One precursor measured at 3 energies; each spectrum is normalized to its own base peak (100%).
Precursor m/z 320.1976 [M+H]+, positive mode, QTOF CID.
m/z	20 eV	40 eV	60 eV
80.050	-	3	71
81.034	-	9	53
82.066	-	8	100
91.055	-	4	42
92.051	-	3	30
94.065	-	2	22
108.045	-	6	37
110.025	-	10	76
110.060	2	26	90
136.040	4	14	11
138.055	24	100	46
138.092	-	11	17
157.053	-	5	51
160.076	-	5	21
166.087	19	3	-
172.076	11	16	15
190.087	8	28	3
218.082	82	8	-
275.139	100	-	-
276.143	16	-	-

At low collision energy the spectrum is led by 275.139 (C15H19N2O3+); at high energy, 82.066 (C5H8N+) takes over.
1. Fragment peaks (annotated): 275.139 C15H19N2O3+; 218.082 C12H12NO3+; 190.087 C11H12NO2+; 172.076 C11H10NO+; 166.087 C9H12NO2+; 160.076 C10H10NO+; 138.092 C8H12NO+; 138.055 C7H8NO2+
2. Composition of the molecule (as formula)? C17H25N3O3
3. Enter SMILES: CN(C)C(CNC(=O)C1(C(=O)NC2CC2)CCC1)c1ccco1
4. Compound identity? N1-cyclopropyl-N'1-[2-(dimethylamino)-2-(furan-2-yl)ethyl]cyclobutane-1,1-dicarboxamide
